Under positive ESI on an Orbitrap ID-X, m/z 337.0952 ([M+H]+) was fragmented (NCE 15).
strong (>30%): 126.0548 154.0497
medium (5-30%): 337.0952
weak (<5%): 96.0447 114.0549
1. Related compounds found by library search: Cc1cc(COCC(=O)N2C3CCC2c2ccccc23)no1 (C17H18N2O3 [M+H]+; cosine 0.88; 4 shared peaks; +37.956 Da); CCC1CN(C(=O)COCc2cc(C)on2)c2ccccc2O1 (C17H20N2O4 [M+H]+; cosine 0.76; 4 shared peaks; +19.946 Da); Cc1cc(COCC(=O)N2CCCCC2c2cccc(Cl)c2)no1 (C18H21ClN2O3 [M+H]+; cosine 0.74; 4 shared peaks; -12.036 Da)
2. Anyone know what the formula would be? C16H17ClN2O4
3. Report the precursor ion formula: C16H18ClN2O4+
4. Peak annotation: 154.0497 C7H8NO3+; 126.0548 C6H8NO2+; 114.0549 C5H8NO2+
5. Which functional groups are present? amide, benzene ring, aryl chloride
6. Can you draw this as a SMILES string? Cc1cc(COCC(=O)N2CC(C)Oc3ccc(Cl)cc32)no1
